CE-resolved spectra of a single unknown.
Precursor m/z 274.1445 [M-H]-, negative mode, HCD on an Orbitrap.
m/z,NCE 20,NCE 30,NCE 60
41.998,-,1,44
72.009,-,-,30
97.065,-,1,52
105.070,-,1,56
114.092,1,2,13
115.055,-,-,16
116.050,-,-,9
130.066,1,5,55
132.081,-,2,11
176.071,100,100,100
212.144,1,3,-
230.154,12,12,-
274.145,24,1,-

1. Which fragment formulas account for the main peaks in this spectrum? 230.154 C15H20NO-, 176.071 C10H10NO2-, 132.081 C9H10N-, 130.066 C9H8N-, 115.055 C9H7-, 114.092 C6H12NO-, 105.070 C8H9-, 97.065 C6H9O-
2. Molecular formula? C16H21NO3
3. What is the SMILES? c1cccc2c1CC(C(=O)O)N(C(=O)CC(C)(C)C)C2
